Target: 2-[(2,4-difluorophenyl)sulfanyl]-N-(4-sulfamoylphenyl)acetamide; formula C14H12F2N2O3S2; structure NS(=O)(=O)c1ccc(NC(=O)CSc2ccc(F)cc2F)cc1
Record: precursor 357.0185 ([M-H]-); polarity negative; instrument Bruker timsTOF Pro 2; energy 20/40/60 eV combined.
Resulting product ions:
  [77.966,9] = NO2S-
  [78.974,5] = HNO2S-
  [93.015,10] = C6H2F-
  [113.021,8]
  [124.987,4] = C6H2FS-
  [133.041,4]
  [144.993,57]
  [171.023,11] = C6H7N2O2S-
  [172.007,35]
  [197.003,16] = C7H5N2O3S-
  [211.067,8]
  [231.040,10]
  [275.030,13]
  [304.033,5]
  [337.013,100] = C14H10FN2O3S2-
  [357.019,9] = C14H11F2N2O3S2-
